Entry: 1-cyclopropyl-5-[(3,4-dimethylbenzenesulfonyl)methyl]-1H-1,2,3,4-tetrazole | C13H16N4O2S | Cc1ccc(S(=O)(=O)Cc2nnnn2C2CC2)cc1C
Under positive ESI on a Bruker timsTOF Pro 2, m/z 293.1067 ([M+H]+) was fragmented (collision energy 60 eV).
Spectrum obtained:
mz = [65.039, 77.039, 79.055, 81.070, 91.055, 95.060, 103.055, 105.071, 115.054, 116.062, 125.042, 129.070, 131.086]
RelativeIntensity = [23, 999, 740, 20, 488, 40, 508, 797, 66, 86, 23, 39, 203]
assignment = ["", "C6H5+", "", "", "C7H7+", "", "C8H7+", "C8H9+", "", "", "C7H9S+", "", ""]
Collision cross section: 166.2
